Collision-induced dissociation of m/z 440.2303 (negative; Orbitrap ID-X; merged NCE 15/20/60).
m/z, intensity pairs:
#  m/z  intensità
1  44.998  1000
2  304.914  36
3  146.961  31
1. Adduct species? [M+HCOO]-
2. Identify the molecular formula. C22H29N5O2
3. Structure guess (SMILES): CC(C)n1c(N2CC3CN(C(=O)C4CCC(=O)NC4)CC3C2)nc2ccccc21
